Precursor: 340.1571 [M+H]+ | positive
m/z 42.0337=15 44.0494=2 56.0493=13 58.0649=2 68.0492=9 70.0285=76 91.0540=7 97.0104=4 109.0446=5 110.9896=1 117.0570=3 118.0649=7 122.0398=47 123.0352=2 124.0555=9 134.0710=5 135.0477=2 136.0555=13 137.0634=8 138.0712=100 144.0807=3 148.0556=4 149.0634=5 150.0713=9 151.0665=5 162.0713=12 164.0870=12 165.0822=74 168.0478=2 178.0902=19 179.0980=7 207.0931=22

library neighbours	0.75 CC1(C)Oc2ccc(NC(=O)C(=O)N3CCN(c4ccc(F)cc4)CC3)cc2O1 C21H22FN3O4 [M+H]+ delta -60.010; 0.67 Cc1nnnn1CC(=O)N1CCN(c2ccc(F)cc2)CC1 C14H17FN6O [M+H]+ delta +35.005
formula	C18H18FN5O
fragments	165.0822 C9H10FN2+, 138.0712 C8H9FN+, 70.0285 C3H4NO+
smiles	Cc1cn2nc(C(=O)N3CCN(c4ccccc4F)CC3)ccc2n1
name	1-(2-fluorophenyl)-4-{2-methylimidazo[1,2-b]pyridazine-6-carbonyl}piperazine
instrument	Orbitrap ID-X
collision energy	NCE 60
